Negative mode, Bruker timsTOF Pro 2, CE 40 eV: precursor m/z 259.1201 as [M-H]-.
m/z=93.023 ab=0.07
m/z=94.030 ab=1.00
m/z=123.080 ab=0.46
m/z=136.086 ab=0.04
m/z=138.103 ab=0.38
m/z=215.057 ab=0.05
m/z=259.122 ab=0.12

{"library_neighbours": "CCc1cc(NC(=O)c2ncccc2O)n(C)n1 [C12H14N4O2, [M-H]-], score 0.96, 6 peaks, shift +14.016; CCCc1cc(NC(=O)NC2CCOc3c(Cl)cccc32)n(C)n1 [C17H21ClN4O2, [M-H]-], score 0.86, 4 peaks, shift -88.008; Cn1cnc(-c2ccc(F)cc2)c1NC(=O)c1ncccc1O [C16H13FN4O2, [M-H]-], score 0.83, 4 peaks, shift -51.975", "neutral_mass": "260.1273", "candidate_formulas": "C13H16N4O2 (+0.2 ppm), C8H19F3N4S (-3.4 ppm), C8H16F4N4O (+5.2 ppm), C12H20O6 (+5.3 ppm); 12 CHNOPSFCl formulas within 10 ppm", "formula": "C13H16N4O2", "precursor_ion": "C13H15N4O2-", "name": "3-hydroxy-N-(1-methyl-3-propyl-1H-pyrazol-5-yl)pyridine-2-carboxamide", "smiles": "CCCc1cc(NC(=O)c2ncccc2O)n(C)n1"}
